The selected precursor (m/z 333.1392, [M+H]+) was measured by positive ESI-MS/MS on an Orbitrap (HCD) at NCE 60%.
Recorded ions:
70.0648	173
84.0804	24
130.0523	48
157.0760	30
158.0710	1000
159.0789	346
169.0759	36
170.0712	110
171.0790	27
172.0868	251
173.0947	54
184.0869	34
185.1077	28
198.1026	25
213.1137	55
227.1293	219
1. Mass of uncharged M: 332.1307
2. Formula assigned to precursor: C16H21N4O2S+
3. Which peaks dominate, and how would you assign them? 172.0868 C10H10N3+; 159.0789 C9H9N3+; 158.0710 C9H8N3+
4. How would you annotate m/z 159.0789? C9H9N3+
5. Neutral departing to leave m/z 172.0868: C6H11NO2S
6. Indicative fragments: 70.0648 = pyrrolinium (proline/pyrrolidine immonium)
7. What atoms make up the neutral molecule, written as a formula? C16H20N4O2S
8. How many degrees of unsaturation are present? 9
9. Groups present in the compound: aniline nitrogen; sulfonamide; benzene ring; pyrrolidine; pyrimidine
10. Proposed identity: N-methyl-N-[1-(quinazolin-4-yl)pyrrolidin-3-yl]cyclopropanesulfonamide
11. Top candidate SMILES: CN(C1CCN(c2ncnc3ccccc23)C1)S(=O)(=O)C1CC1
